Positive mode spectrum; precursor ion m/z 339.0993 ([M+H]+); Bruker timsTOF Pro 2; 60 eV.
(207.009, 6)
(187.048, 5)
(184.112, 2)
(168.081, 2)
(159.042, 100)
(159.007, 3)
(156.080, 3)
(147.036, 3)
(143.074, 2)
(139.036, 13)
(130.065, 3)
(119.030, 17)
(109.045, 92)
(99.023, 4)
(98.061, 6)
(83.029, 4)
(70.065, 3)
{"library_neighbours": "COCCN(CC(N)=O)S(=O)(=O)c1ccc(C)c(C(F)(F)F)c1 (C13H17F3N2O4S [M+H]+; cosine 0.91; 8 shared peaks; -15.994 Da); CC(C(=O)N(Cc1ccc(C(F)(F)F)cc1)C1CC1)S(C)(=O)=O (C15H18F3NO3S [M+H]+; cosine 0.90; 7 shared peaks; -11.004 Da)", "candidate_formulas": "C13H17F3N2O3S (+2.4 ppm), C13H12F2N6O3 (-5.5 ppm), C13H23ClN2O2S2 (+9.1 ppm); 96 CHNOPSFCl formulas within 10 ppm", "formula": "C13H17F3N2O3S", "fragments": "159.042 C8H6F3+, 139.036 C8H5F2+, 119.030 C8H4F+", "smiles": "c1(C)ccc(S(=O)(=O)NCC(=O)NC(C)C)cc1C(F)(F)F"}
